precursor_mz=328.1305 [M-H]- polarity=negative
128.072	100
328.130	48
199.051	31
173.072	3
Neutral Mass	329.1376
Formula	C17H19N3O4
Rdbe	10
Smiles	Cn1nc(CC(=O)N2CCC(C)(C(=O)O)C2)c2ccccc2c1=O
Instrument	Bruker timsTOF Pro 2
Collision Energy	20 eV
Ccs	190.1
